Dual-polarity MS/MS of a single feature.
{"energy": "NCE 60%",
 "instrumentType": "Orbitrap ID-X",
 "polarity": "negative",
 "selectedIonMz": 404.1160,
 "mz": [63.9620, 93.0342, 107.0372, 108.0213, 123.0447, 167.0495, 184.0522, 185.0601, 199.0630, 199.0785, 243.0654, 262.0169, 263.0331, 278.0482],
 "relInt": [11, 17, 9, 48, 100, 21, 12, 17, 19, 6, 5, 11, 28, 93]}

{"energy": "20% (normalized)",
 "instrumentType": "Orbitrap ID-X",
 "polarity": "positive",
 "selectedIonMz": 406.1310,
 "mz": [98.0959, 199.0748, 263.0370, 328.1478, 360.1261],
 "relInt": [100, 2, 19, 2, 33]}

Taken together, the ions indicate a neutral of 405.1233 from 404.1160 as [M-H]-; 405.1237 from 406.1310 as [M+H]+.
1. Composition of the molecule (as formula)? C20H23NO6S
2. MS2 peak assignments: from the [M-H]- precursor, 278.0482 C13H12NO4S-, 167.0495 C12H7O-, 123.0447 C7H7O2-, 108.0213 C6H4O2-, 93.0342 C6H5O-
3. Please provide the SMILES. COc1ccccc1Oc1ccc(S(=O)(=O)NC2(C(=O)O)CCCCC2)cc1
